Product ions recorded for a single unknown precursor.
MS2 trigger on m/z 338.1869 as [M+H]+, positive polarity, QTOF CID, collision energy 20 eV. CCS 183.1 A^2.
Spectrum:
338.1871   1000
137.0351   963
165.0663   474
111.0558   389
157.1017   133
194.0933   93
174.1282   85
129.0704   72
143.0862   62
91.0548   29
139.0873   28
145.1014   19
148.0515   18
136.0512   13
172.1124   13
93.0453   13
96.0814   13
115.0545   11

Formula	C20H23N3O2
Smiles	CCOc1ncccc1NC(=O)N1CC2(CCC2)C1c1ccccc1
